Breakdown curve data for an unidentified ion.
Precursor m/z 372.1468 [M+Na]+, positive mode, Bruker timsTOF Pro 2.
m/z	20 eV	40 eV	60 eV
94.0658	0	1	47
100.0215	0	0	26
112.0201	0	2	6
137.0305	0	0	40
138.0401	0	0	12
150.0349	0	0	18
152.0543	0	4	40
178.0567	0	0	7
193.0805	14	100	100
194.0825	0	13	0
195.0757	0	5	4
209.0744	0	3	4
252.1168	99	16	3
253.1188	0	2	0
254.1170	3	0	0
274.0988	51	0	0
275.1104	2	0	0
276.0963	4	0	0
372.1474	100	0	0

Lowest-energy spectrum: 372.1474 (C16H23N5NaO2S+) on top. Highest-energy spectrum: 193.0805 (C10H13N2S+) on top.
{"fragments": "274.0988 C12H17N3NaOS+; 252.1168 C12H18N3OS+; 193.0805 C10H13N2S+; 150.0349 C6H9NNaS+; 100.0215 C4H6NS+; 94.0658 C6H8N+", "formula": "C16H23N5O2S", "smiles": "CCc1noc(C(C)N2CCC(NC(C)=O)(c3nc(C)cs3)C2)n1"}
